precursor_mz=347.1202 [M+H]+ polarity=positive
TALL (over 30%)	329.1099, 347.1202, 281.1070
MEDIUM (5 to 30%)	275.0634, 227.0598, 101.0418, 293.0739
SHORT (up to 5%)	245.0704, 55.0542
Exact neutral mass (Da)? 346.1133
What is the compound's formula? C13H22N4O3S2
Putative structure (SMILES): CSCC(C)(O)CNc1ccc(S(=O)(=O)NCC2CC2)nn1
Instrument: Orbitrap ID-X
Energy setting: 20% (normalized)
